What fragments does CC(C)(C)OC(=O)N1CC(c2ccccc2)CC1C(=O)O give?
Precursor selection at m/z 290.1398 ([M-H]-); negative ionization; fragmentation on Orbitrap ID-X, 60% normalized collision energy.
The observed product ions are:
m/z  relative abundance
40.0187  5.5
41.9980  3.0
57.0340  65.6
68.0135  10.0
73.0652  100.0
86.0241  52.4
91.0546  3.2
112.0033  11.6
144.0810  3.4
190.0863  27.6
